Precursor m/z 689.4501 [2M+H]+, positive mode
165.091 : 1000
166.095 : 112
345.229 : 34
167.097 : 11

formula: C19H28N4O2
precursor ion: C38H57N8O4+
rdbe: 8
groups: methoxy, tertiary amine, benzene ring
smiles: COc1cc(C)c(CN(C)Cc2nnc3n2CCCCC3)cc1OC
name: [(4,5-dimethoxy-2-methylphenyl)methyl](methyl)({5H,6H,7H,8H,9H-[1,2,4]triazolo[4,3-a]azepin-3-yl}methyl)amine
instrument: Bruker timsTOF Pro 2
collision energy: 60 eV
ccs: 261.5
